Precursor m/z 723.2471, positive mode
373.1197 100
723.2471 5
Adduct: [2M+Na]+
Formula: C17H22N2O4S
Instrument: Bruker timsTOF Pro 2
Collision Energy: 20 eV
Ccs: 252.8
